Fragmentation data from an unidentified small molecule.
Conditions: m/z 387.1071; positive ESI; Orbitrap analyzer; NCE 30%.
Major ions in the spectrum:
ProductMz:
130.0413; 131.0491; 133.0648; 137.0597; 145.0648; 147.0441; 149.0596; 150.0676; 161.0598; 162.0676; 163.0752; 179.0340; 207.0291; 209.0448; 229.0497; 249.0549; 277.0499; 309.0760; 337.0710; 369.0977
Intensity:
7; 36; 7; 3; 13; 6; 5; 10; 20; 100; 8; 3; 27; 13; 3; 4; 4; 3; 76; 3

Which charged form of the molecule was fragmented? [M+H]+
Monoisotopic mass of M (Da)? 386.1002
Which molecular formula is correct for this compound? C20H18O8
Molecular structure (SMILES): COc1cc(C2Oc3c(OC)cc4ccc(=O)oc4c3OC2CO)ccc1O
Library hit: Cleomiscosin A
